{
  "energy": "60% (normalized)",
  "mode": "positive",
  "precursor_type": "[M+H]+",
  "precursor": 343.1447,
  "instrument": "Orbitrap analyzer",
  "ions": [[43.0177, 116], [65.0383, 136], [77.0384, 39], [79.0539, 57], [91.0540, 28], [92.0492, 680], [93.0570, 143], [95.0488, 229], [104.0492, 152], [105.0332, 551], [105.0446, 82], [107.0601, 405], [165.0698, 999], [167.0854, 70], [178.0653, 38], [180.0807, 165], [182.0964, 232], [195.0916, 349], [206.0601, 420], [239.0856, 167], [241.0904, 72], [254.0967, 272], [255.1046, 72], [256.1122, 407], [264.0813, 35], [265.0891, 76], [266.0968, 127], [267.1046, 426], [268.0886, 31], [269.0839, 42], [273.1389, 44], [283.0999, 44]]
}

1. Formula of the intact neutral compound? C22H18N2O2
2. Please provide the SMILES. CC1=NN(c2ccccc2)C(=O)C(c2ccccc2)(c2ccccc2)O1
